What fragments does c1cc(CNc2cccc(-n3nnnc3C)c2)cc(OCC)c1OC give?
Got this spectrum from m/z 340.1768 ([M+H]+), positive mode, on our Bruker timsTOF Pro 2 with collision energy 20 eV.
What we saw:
1) 137.0604,"10" C8H9O2+
2) 140.1443,"4"
3) 160.0878,"21"
4) 165.0919,"100" C10H13O2+
5) 168.1391,"18"
6) 278.1574,"5"
7) 297.1594,"3"
8) 340.1770,"13" C18H22N5O2+
